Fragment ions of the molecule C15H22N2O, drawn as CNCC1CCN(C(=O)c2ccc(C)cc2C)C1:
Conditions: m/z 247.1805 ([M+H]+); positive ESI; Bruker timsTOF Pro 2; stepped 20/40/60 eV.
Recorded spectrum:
133.065 | 100 C9H9O+
105.070 | 40 C8H9+
77.039 | 15 C6H5+
79.055 | 12 C6H7+
103.055 | 10 C8H7+
247.181 | 10 C15H23N2O+
CCS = 159.9
